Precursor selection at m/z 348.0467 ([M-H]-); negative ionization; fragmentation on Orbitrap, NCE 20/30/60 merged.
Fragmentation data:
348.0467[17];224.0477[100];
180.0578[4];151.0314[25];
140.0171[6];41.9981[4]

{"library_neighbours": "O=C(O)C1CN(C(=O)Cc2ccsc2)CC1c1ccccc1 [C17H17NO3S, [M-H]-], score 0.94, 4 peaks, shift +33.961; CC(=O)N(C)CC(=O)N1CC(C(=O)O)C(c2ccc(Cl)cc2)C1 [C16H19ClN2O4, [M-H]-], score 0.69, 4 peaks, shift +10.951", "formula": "C17H16ClNO3S", "fragments": "224.0477 C11H11ClNO2-, 180.0578 C10H11ClN-, 151.0314 C9H8Cl-, 140.0171 C6H6NOS-, 41.9981 CNO-", "diagnostic_ions": "41.9981 = cyanate", "smiles": "O=C(O)C1CN(C(=O)Cc2ccsc2)CC1c1ccc(Cl)cc1"}
